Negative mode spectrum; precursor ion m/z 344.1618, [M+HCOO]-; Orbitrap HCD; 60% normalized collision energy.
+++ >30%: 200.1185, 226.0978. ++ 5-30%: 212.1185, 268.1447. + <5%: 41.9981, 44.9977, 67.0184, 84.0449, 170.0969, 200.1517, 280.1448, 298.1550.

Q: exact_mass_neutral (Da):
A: 299.1634
Q: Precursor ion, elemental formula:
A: C18H22N3O4-
Q: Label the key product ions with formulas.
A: 268.1447 C16H18N3O-, 226.0978 C13H12N3O-, 212.1185 C13H14N3-, 200.1185 C12H14N3-
Q: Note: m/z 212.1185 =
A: C13H14N3-
Q: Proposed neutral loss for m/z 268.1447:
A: C2H4O3
Q: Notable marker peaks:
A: 41.9981 = cyanate
Q: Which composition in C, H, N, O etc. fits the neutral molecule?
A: C17H21N3O2
Q: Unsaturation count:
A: 9
Q: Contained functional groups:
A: amide, benzene ring, pyrazole
Q: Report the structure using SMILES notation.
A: Cc1cc(C)c(-c2cc(NC(=O)C3CCOC3)n[nH]2)cc1C
